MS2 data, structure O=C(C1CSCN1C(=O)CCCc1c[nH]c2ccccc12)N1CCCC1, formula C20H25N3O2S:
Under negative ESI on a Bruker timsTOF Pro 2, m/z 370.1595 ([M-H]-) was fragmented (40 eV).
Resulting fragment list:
strong (>30%): 124.041 139.088 156.083 184.077 324.171
medium (5-30%): 116.051 128.050 142.066 200.108 253.097 255.150 281.166
